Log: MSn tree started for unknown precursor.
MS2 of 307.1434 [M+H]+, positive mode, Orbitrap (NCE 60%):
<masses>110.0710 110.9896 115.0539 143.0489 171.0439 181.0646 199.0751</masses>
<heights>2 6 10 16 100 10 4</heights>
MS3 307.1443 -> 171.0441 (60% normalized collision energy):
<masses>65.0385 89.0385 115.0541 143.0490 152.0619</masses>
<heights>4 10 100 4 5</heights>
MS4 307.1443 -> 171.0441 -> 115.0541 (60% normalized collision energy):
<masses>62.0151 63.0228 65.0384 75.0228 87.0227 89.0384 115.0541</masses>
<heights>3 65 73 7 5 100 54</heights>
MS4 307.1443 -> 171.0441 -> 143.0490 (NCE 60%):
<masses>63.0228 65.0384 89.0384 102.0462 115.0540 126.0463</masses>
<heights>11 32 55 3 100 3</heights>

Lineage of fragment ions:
C19H19N2O2+ -(C8H12N2)-> C11H7O2+ -(C2O2)-> C9H7+
C19H19N2O2+ -(C8H12N2)-> C11H7O2+ -(CO)-> C10H7O+
1. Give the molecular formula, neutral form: C19H18N2O2
2. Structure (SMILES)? CCOc1ccc2ccccc2c1C(=O)Nc1cc(C)ccn1
